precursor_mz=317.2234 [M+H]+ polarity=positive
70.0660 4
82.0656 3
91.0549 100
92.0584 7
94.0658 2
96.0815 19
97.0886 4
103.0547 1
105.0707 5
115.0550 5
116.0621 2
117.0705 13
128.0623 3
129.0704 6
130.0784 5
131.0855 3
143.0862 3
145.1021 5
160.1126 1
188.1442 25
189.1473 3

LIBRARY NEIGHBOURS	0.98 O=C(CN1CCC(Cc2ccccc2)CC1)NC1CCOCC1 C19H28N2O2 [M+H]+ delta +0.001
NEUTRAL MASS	316.2151
FORMULA	C19H28N2O2
FRAGMENTS	188.1442 C13H18N+; 145.1021 C11H13+; 129.0704 C10H9+; 117.0705 C9H9+; 115.0550 C9H7+; 105.0707 C8H9+; 96.0815 C6H10N+; 91.0549 C7H7+
DIAGNOSTIC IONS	91.0549 = benzyl/tropylium
SMILES	O=C(CN1CCC(Cc2ccccc2)CC1)NCC1CCCO1
INSTRUMENT	Bruker timsTOF Pro 2
COLLISION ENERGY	60 eV
CCS	187.3
